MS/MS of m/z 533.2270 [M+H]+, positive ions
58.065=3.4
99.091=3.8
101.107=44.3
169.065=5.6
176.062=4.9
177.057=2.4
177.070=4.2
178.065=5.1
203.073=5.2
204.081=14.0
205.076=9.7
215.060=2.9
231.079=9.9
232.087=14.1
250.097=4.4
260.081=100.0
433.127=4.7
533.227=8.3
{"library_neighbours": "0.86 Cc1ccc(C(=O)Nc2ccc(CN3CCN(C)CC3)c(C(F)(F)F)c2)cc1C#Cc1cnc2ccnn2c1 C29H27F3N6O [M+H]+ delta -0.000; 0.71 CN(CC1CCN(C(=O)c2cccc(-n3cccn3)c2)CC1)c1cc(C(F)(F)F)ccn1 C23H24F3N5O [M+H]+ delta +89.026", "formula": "C29H27F3N6O", "fragments": "433.127 C24H16F3N4O+; 260.081 C16H10N3O+; 232.087 C15H10N3+; 101.107 C5H13N2+; 99.091 C5H11N2+", "rdbe": "18", "smiles": "Cc1ccc(C(=O)Nc2ccc(CN3CCN(C)CC3)c(C(F)(F)F)c2)cc1C#Cc1cnc2[nH]ncc2c1", "instrument": "Orbitrap ID-X, MSn scans merged into one pseudo-MS2", "collision_energy": "stepped or merged NCE 20/30/40/60"}
